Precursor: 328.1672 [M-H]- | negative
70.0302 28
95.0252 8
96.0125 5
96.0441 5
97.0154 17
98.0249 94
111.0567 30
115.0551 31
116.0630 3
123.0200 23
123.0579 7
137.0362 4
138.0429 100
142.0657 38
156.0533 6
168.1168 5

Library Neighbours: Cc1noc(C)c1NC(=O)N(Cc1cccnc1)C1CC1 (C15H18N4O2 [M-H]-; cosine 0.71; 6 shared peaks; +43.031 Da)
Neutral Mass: 329.1739
Candidate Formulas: C18H23N3O3 (+1.6 ppm), C15H30ClF2NS (-3.3 ppm), C14H27F3NO2P (+4.0 ppm), C12H28ClN3O5 (+8.3 ppm), C16H22F3N3O (+9.1 ppm); 35 CHNOPSFCl formulas within 10 ppm
Formula: C18H23N3O3
Fragments: 142.0657 C10H8N-; 138.0429 C6H6N2O2-; 123.0200 C5H3N2O2-; 115.0551 C9H7-; 111.0567 C5H7N2O-; 98.0249 C4H4NO2-; 97.0154 C4H3NO2-; 70.0302 C3H4NO-
Groups: alcohol, urea, benzene ring
Smiles: Cc1noc(C)c1NC(=O)N(CCCO)C1CCc2ccccc21
Instrument: Bruker timsTOF Pro 2
Collision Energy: 40 eV
Ccs: 180.8
